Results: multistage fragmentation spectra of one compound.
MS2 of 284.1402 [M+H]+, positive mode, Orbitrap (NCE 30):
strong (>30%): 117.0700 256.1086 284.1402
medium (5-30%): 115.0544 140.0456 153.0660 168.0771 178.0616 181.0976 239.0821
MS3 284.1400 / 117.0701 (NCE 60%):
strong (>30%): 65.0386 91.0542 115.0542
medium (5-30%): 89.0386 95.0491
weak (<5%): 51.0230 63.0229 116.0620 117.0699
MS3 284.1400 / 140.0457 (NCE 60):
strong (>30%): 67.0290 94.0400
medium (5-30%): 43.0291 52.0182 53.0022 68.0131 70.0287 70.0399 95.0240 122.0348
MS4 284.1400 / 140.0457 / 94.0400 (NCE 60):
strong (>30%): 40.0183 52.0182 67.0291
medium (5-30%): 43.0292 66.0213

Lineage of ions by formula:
C16H18N3O2+, minus C7H9N3O2 gives C9H9+
C16H18N3O2+, minus C11H12 gives C5H6N3O2+, minus CH2O2 gives C4H4N3+
Q: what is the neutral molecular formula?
C16H17N3O2
Structure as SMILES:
CCOC(=O)c1cnc(NC2(c3ccccc3)CC2)nc1
